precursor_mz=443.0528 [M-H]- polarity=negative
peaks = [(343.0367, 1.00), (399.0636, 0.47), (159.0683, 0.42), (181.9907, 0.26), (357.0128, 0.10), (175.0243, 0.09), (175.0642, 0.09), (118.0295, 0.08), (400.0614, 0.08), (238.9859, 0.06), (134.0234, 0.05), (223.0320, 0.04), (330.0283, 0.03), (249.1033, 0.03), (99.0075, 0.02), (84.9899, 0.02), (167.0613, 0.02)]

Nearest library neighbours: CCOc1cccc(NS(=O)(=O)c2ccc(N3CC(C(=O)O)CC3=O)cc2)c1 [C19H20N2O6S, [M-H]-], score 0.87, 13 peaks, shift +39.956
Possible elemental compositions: C18H15F3N2O6S (-0.5 ppm), C15H19ClF2N2O7S (+7.0 ppm), C29H16OS2 (-9.4 ppm); 386 CHNOPSFCl formulas within 10 ppm
Identify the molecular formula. C18H15F3N2O6S
In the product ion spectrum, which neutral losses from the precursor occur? CO2 (carbon dioxide) to 399.0636
Canonical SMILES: C1C(C(=O)O)CC(=O)N1c1ccc(S(=O)(=O)Nc2cccc(OC(F)(F)F)c2)cc1
Instrument: Bruker timsTOF Pro 2
CE: 40 eV
CCS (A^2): 201.8
